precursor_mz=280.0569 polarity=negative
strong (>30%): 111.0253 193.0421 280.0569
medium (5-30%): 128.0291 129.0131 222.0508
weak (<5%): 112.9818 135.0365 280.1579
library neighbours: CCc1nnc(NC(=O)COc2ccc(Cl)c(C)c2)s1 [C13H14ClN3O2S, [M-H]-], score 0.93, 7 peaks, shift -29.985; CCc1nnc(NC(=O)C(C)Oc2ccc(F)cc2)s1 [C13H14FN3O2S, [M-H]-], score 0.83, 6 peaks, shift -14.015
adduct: [M-H]-
candidate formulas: C8H15ClF3NO4 (0.0 ppm), C7H15F4N3S2 (-0.6 ppm), C12H12FN3O2S (+2.7 ppm), C11H14ClF2NO3 (+4.1 ppm), C6H15Cl2F2N5O (+7.1 ppm); 38 CHNOPSFCl formulas within 10 ppm
formula: C12H12FN3O2S
precursor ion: C12H11FN3O2S-
rdbe: 8
groups: amide; benzene ring; aryl fluoride
smiles: c1cc(F)ccc1OCC(=O)Nc1nnc(CC)s1
instrument: Bruker timsTOF Pro 2
collision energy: 20 eV
ccs: 165.2
